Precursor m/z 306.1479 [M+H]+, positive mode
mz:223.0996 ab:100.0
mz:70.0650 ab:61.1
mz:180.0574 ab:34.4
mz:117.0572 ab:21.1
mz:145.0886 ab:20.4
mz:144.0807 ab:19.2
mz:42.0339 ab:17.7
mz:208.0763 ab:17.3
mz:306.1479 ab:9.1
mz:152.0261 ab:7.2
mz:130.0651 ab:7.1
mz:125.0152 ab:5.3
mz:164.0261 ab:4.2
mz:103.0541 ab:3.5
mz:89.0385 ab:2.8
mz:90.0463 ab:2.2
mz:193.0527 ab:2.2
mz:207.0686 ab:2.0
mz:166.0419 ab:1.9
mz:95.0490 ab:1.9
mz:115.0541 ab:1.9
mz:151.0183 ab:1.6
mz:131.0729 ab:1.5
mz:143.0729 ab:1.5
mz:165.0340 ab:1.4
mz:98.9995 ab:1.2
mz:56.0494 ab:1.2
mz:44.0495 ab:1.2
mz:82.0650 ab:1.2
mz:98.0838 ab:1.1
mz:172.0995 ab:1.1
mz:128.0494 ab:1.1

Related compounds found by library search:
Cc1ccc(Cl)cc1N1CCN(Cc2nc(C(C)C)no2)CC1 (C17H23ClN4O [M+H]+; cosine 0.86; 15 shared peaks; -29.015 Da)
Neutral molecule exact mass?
305.1407
Candidate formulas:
C15H20ClN5 (-0.3 ppm), C12H23N3O4S (-1.0 ppm), C10H17F2N7O2 (-1.8 ppm), C13H16FN7O (+1.9 ppm), C11H21FN5O2P (-3.5 ppm); 14 CHNOPSFCl formulas within 5 ppm
From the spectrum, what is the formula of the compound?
C15H20ClN5
Identify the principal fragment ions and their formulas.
223.0996 C12H16ClN2+; 180.0574 C10H11ClN+; 70.0650 C4H8N+
Anything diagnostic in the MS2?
125.0152 = chlorobenzyl
Identify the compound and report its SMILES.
Cc1ccc(Cl)cc1N1CCN(Cc2nncn2C)CC1
Which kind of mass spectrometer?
Orbitrap ID-X, MSn scans merged into one pseudo-MS2
Energy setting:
stepped or merged NCE 20/30/40/60
